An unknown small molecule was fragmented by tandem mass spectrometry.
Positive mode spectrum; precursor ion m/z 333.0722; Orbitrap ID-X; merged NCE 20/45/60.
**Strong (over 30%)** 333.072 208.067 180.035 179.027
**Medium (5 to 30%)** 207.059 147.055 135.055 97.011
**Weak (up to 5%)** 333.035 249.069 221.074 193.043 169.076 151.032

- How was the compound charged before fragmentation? [M+H]+
- What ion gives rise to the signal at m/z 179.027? C8H7N2OS+
- What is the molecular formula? C16H16N2O2S2
- What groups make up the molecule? ketone, thioether, benzene ring, thiophene, imidazole
- Identify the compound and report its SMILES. c1cc2c(cc1OCC)nc(SCC(=O)c1cccs1)n2C
